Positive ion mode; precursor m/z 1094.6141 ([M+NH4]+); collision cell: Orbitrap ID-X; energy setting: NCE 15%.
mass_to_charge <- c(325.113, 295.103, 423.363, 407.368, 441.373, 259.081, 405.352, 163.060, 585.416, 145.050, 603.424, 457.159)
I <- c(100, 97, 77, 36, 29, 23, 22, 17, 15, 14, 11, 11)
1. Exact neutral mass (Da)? 1076.5767
2. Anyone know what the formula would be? C53H88O22
3. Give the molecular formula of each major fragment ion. 325.113 C12H21O10+, 295.103 C11H19O9+, 259.081 C11H15O7+
4. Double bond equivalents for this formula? 10
5. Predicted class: Prenol lipids / Terpene glycosides
6. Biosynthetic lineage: Terpenoids; Triterpenoids; Oleanane triterpenoids
7. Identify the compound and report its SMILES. CC1(C)CCC2(COC3OC(CO)C(O)C(O)C3O)C(O)CC3(C)C(=CCC4C5(C)CCC(OC6OC(COC7OC(COC8OCC(O)C(O)C8O)C(O)C(O)C7O)C(O)C(O)C6O)C(C)(C)C5CCC43C)C2C1
8. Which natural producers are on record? Gymnema sylvestre
